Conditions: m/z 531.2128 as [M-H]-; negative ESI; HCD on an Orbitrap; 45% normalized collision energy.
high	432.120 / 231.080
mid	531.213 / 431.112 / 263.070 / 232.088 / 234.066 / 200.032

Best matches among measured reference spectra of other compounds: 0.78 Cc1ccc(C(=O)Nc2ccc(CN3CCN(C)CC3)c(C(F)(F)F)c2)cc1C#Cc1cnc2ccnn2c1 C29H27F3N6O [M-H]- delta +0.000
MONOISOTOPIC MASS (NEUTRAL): 532.2198
Write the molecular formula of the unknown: C29H27F3N6O
Which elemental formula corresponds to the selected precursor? C29H26F3N6O-
What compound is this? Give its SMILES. Cc1ccc(C(=O)Nc2ccc(CN3CCN(C)CC3)c(C(F)(F)F)c2)cc1C#Cc1cnc2cccnn12
What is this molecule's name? Ponatinib
